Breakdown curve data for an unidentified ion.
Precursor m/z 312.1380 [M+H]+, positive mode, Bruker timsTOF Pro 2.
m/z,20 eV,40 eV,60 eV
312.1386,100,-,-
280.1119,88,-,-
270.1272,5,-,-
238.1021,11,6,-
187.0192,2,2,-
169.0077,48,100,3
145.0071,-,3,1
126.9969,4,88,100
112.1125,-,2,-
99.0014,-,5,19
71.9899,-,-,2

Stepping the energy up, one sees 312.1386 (C14H22N3O3S+) lose its lead to 126.9969 (C4H3N2OS+).
Determine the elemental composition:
C14H21N3O3S
Proposed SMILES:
COCC1CCCCN(C(=O)c2csc(NC(C)=O)n2)C1
